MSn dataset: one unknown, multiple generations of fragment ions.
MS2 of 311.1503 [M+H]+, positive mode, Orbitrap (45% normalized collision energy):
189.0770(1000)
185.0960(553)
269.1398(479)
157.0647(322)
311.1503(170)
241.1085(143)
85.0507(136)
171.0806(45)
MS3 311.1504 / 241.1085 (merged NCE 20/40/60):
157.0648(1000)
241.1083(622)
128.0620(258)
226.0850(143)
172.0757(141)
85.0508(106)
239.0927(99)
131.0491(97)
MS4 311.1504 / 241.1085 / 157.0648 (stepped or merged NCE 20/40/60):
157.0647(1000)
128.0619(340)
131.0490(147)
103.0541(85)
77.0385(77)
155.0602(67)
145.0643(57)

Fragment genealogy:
C17H19N4O2+, minus C4H6O gives C13H13N4O+, minus C2H4N4 gives C11H9O+
1. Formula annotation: C17H18N4O2
2. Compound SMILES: CCOc1ccc(C2C3=C(CCCC3=O)Nc3ncnn32)cc1
3. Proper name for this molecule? 9-(4-ethoxyphenyl)-5,6,7,9-tetrahydro[1,2,4]triazolo[5,1-b]quinazolin-8(4H)-one
